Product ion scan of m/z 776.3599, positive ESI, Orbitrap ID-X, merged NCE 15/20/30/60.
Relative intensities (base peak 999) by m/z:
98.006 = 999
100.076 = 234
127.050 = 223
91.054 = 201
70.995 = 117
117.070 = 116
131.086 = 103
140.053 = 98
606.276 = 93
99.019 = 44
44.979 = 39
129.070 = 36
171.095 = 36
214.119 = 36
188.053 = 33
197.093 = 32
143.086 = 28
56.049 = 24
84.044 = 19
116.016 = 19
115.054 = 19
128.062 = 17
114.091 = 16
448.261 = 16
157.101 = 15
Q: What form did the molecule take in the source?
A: [M+H]+
Q: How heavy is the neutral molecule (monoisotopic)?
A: 775.3550
Q: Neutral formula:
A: C40H53N7O5S2
Q: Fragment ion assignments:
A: 171.095 C8H15N2S+, 140.053 C7H10NS+, 131.086 C10H11+, 129.070 C10H9+, 117.070 C9H9+, 100.076 C5H10NO+, 98.006 C4H4NS+, 91.054 C7H7+
Q: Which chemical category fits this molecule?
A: Carboxylic acids and derivatives / Amino acids, peptides, and analogues
Q: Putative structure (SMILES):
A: CC(C)c1nc(CN(C)C(=O)NC(CCN2CCOCC2)C(=O)NC(CCC(Cc2ccccc2)NC(=O)OCc2cncs2)Cc2ccccc2)cs1
Q: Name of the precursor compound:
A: Cobicistat
